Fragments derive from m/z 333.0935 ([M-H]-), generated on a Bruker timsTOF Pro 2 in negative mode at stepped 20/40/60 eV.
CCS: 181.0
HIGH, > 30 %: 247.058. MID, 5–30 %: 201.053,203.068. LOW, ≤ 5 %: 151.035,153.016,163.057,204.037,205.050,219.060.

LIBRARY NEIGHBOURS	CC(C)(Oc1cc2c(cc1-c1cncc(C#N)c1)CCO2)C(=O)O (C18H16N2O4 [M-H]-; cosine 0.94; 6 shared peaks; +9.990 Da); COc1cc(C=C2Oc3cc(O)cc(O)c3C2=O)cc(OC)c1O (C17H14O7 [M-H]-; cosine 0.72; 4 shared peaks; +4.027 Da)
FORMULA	C18H16F2O4
PRECURSOR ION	C18H15F2O4-
FRAGMENTS	247.058 C14H9F2O2-; 203.068 C13H9F2-; 201.053 C13H7F2-
RDBE	10
SMILES	C(C)(C)(Oc1cc2c(cc1-c1ccc(F)c(F)c1)CCO2)C(=O)O
NAME	2-{[5-(3,4-difluorophenyl)-2,3-dihydro-1-benzofuran-6-yl]oxy}-2-methylpropanoic acid
